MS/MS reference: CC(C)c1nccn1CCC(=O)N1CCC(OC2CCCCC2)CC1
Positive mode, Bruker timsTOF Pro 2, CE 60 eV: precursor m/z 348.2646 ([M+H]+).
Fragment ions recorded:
    82.0655/5
    83.0858/25
    84.0812/100
    96.0812/3
    110.0975/3
    111.0922/2
    126.0915/7
    128.0711/27
    128.1077/7
    138.0918/6
    156.1022/10
    238.1816/28
CCS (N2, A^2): 197.4
